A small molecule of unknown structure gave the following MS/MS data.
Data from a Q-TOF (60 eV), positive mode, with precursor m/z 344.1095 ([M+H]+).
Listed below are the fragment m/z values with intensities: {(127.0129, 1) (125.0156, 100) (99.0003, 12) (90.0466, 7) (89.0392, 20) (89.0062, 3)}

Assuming [M+H]+, subtracting the adduct gives 344.1095 - 1.0073 = 343.1022 Da for the neutral.
The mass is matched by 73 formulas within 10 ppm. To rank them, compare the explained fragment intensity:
C14H21N3O3S2 -0.6 ppm, 100%
C9H13F4N7O3 +1.8 ppm, 100%
C12H12F3N7O2 +5.1 ppm, 100%
C16H22ClNO3S +3.9 ppm, 99%
Tie-break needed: C16H22ClNO3S = C14H21N3O3S2 on fragment coverage. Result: C16H22ClNO3S (+3.9 ppm, RDBE 6).
What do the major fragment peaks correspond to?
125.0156 C7H6Cl+, loss of C9H17NO3S; chlorobenzyl
90.0466 C7H6+, loss of C9H17ClNO3S
89.0392 C7H5+, loss of C9H18ClNO3S
Interpreted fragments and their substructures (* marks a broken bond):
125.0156 *Cc1cccc(Cl)c1
90.0466 *Cc1cccc(*)c1
89.0392 *Cc1cccc(*)c1
Taken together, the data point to N-[(3-chlorophenyl)methyl]-2-(cyclopropanesulfonyl)-N-ethyl-2-methylpropanamide (C16H22ClNO3S; CC(C)(C(=O)N(CC)Cc1cccc(Cl)c1)S(=O)(=O)C1CC1).
